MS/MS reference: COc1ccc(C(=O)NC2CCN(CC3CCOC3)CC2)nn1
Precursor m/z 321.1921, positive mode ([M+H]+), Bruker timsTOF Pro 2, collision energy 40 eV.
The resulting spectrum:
70.066 (8, C4H8N+), 96.081 (5, C6H10N+), 98.097 (100, C6H12N+), 136.051 (6, C6H6N3O+), 137.035 (7, C6H5N2O2+), 139.087 (7, C7H11N2O+), 206.093 (8, C10H12N3O2+), 211.144 (12, C11H19N2O2+)
Ion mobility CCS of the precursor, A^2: 179.8
